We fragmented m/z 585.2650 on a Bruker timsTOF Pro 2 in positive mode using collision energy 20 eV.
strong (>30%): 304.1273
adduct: [2M+Na]+
neutral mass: 281.1376
formula: C13H19N3O4
precursor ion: C26H38N6NaO8+
rdbe: 6
